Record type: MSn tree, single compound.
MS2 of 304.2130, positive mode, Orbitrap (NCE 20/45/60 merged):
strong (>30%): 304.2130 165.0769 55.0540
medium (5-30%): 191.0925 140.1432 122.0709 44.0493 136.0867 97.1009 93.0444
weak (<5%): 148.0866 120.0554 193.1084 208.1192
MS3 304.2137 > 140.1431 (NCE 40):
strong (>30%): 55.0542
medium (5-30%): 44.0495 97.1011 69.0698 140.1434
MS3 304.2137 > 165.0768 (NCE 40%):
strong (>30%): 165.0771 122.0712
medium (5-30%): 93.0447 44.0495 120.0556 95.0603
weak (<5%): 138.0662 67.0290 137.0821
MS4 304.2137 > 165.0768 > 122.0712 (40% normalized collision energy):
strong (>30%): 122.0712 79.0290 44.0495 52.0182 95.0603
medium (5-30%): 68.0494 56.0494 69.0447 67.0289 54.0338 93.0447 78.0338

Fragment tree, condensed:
C16H26N5O+ -(C7H8N4O)-> C9H18N+
C16H26N5O+ -(C9H17N)-> C7H9N4O+ -(CHNO)-> C6H8N3+
Q: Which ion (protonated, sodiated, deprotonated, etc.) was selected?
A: [M+H]+
Q: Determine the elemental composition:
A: C16H25N5O
Q: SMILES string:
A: NC(=O)c1cc(N2CCN(CC3CCCCC3)CC2)ncn1
